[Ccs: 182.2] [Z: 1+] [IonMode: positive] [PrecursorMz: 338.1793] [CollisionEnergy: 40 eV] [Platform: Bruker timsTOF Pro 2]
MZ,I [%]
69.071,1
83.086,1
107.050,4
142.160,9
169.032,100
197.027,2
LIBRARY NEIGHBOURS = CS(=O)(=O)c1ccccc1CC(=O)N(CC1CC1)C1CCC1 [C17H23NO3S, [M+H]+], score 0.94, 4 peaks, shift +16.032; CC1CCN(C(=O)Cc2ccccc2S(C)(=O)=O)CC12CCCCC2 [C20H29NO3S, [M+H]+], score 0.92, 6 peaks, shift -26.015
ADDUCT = [M+H]+
FORMULA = C18H27NO3S
RDBE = 6
SMILES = CC(C)CCC1CCCN1C(=O)Cc1ccccc1S(C)(=O)=O
